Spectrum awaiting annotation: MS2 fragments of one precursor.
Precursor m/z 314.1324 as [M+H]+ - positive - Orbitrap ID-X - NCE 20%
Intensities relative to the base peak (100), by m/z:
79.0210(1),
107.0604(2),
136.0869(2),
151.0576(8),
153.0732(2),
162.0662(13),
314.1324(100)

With [M+H]+ as the ion type, we get M = 314.1324 - 1.0073 = 313.1251.
17 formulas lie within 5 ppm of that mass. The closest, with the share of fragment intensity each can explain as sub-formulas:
C9H21ClFN7S -0.2 ppm, 52%
C17H19N3OS +0.8 ppm, 100%
C14H20FN3O2S -2.9 ppm, 100%
C14H17F2N3O3 +4.2 ppm, 59%
Coverage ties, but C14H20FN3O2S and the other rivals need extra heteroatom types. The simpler C17H19N3OS is right (+0.8 ppm; RDBE 10).
Annotated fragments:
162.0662 C8H8N3O+, loss of C9H12S
151.0576 C9H11S+, loss of C8H9N3O
Pieces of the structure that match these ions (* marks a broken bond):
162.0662 *C(=O)N1CCc2ncncc2C1
151.0576 *C1(c2cccs2)CCCC1
Conclusion: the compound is C1(C(=O)N2CCc3ncncc3C2)(c2cccs2)CCCC1, formula C17H19N3OS.
